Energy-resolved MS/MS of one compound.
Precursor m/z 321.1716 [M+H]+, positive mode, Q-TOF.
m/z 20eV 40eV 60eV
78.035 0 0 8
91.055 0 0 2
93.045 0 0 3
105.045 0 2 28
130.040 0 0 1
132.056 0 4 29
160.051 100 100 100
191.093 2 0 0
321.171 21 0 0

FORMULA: C19H20N4O
SMILES: Cc1ccn2ncc(C(=O)N(C)CC3CCc4ccccc43)c2n1
